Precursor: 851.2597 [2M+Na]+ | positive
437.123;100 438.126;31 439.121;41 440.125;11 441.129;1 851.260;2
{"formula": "C22H23ClN2O4", "instrument": "Bruker timsTOF Pro 2", "collision_energy": "stepped 20/40/60 eV", "ccs": "286.4"}
